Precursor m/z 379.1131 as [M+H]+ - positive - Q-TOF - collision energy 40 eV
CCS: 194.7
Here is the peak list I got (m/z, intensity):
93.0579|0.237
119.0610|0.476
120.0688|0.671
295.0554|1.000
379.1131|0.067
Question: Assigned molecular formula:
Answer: C18H19FN2O4S
Question: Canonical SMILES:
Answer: O=S(=O)(c1ccc(OC2CCOCC2)c(F)c1)N1CCc2cnccc21
Question: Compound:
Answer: 1-[3-fluoro-4-(oxan-4-yloxy)benzenesulfonyl]-1H,2H,3H-pyrrolo[3,2-c]pyridine
